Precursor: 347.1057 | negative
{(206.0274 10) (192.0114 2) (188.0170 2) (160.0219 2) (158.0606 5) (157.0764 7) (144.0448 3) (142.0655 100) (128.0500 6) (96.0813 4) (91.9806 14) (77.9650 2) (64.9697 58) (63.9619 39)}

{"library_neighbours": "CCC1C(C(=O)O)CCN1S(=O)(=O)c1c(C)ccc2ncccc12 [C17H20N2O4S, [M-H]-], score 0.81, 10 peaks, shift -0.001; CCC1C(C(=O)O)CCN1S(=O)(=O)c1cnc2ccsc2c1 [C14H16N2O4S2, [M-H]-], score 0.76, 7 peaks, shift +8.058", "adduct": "[M-H]-", "formula": "C17H20N2O4S", "precursor_ion": "C17H19N2O4S-", "smiles": "C1CC(C(=O)O)C(CC)N1S(=O)(=O)c1c(C)ccc2cccnc12", "instrument": "Orbitrap ID-X", "collision_energy": "NCE 60%"}
